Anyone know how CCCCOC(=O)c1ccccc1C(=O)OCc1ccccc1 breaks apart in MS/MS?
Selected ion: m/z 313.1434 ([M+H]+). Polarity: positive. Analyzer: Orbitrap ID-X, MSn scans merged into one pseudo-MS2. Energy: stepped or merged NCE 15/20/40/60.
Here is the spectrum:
149.0235[74%] C8H5O3+; 121.0285[12%] C7H5O2+; 111.0442[7%]; 93.0336[7%] C6H5O+; 91.0542[100%] C7H7+; 65.0386[46%]; 63.0230[5%]; 51.0230[5%]; 41.0387[2%] C3H5+
